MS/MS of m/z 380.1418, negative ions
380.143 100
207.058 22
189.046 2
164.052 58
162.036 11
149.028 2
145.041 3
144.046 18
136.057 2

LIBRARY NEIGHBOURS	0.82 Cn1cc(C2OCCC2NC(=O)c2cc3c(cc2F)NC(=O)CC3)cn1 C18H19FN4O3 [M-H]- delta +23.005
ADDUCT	[M-H]-
FORMULA	C21H20FN3O3
FRAGMENTS	207.058 C10H8FN2O2-, 164.052 C9H7FNO-, 162.036 C9H5FNO-, 144.046 C9H6NO-
GROUPS	amide; lactam; benzene ring; aryl fluoride
SMILES	O=C1CCc2cc(C(=O)NC3CCC(=O)NC3c3ccccc3)c(F)cc2N1
INSTRUMENT	Bruker timsTOF Pro 2
COLLISION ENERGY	stepped 20/40/60 eV
CCS	199.2
